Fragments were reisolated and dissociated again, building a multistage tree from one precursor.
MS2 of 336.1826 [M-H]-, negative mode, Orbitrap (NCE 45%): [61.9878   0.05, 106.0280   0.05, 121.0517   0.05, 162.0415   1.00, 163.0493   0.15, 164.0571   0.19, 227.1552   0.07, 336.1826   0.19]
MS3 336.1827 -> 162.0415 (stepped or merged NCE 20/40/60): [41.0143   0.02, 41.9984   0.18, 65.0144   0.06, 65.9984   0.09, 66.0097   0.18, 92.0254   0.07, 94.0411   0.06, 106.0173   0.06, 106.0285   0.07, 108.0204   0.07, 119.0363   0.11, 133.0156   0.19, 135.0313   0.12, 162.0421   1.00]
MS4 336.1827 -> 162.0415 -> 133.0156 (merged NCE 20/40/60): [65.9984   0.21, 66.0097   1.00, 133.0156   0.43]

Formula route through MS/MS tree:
C19H22N5O- -(C13H18)-> C6H4N5O- -(CH3N)-> C5HN4O-
1. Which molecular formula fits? C19H23N5O
2. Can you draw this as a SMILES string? Cc1ccc(C2(CNc3nc4[nH]ncc4c(=O)[nH]3)CCCC2)c(C)c1
